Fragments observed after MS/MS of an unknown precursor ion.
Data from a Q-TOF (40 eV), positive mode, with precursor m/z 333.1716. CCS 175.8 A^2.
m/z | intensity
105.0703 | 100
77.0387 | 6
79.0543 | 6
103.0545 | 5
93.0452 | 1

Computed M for [M+H]+: 333.1716 - 1.0073 = 332.1643
A 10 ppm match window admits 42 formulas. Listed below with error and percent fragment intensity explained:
C12H22ClFN8 +1.0 ppm, 100%
C20H20N4O +1.8 ppm, 100%
C15H20F4N4 +5.8 ppm, 100%
C13H17FN10 +6.5 ppm, 100%
The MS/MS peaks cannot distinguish C20H20N4O from C15H20F4N4. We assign C20H20N4O (+1.8 ppm error, RDBE 13).
Assign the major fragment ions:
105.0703 C8H9+, loss of C12H12N4O
103.0545 C8H7+, loss of C12H14N4O
79.0543 C6H7+, loss of C14H14N4O
77.0387 C6H5+, loss of C14H16N4O; phenyl
Solution: 5-methyl-N-[(2-methylphenyl)methyl]-N-[(pyridin-2-yl)methyl]pyrazine-2-carboxamide (C20H20N4O), SMILES Cc1cnc(C(=O)N(Cc2ccccn2)Cc2ccccc2C)cn1.
